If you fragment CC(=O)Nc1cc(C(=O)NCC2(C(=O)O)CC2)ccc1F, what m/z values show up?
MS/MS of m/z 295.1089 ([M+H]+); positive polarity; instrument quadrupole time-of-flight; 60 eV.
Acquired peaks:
83.030:17 90.034:31 110.041:100[C6H5FN+] 124.057:3[C7H7FN+] 138.036:19[C7H5FNO+] 152.051:3[C8H7FNO+] 180.046:7[C9H7FNO2+]
Ion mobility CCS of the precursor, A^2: 167.9
